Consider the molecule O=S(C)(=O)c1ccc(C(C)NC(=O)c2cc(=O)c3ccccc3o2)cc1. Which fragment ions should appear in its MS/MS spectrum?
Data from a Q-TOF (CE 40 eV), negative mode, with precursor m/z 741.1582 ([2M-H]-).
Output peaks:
```
370.076;100 [C19H16NO5S-]
225.038;3
224.039;57 [C10H10NO3S-]
155.016;4 [C7H7O2S-]
145.030;24 [C9H5O2-]
```
Collision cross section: 258.6
